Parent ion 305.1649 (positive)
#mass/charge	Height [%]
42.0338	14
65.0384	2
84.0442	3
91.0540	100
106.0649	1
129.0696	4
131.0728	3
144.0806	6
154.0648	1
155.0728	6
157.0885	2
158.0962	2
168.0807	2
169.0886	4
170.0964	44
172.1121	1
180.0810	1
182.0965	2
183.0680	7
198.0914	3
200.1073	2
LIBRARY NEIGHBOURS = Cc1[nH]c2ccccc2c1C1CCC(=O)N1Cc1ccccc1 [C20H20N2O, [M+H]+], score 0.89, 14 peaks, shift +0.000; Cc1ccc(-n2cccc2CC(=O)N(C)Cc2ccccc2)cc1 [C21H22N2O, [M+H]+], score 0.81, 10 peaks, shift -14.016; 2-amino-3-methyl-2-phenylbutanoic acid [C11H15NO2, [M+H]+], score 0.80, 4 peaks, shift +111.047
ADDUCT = [M+H]+
NEUTRAL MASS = 304.1576
FORMULA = C20H20N2O
FRAGMENTS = 183.0680 C12H9NO+; 170.0964 C12H12N+; 144.0806 C10H10N+; 91.0540 C7H7+; 42.0338 C2H4N+
DIAGNOSTIC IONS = 91.0540 = benzyl/tropylium
SMILES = Cn1cc(C2CCC(=O)N2Cc2ccccc2)c2ccccc21
NAME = 1-benzyl-5-(1-methylindol-3-yl)pyrrolidin-2-one
INSTRUMENT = Orbitrap ID-X
COLLISION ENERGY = 60% (normalized)
